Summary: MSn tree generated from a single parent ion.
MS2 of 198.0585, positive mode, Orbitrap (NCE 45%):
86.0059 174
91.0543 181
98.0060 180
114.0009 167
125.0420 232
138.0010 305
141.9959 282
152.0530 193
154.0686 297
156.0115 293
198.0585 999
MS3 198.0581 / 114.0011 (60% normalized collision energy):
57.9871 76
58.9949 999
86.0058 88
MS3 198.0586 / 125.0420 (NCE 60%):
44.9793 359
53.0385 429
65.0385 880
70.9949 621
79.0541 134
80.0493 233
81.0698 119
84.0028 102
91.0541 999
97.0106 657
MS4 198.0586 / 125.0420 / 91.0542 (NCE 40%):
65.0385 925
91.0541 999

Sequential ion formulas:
C9H12NO2S+, minus C5H8O gives C4H4NOS+
Precursor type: [M+H]+. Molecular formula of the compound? C9H11NO2S. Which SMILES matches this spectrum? O=C(O)c1scnc1C1CCCC1.
